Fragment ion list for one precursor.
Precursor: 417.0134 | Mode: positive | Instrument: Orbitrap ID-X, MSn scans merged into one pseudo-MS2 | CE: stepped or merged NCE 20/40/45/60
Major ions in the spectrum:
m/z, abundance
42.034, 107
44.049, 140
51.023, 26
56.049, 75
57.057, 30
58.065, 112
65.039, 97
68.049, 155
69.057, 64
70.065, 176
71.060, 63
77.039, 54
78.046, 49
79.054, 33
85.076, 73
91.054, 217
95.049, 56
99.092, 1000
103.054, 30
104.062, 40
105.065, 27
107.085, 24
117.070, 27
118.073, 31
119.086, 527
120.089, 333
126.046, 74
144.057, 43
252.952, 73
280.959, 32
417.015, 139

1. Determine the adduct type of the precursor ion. [M+H]+
2. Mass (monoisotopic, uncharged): 416.0055
3. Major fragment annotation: 99.092 C5H11N2+; 70.065 C4H8N+; 68.049 C4H6N+; 58.065 C3H8N+; 44.049 C2H6N+
4. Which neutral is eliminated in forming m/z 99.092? C10H7IO2S
5. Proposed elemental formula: C15H17IN2O2S
6. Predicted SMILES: O=S(=O)(c1cccc2c(I)cccc12)N1CCCNCC1
7. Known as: ML-7
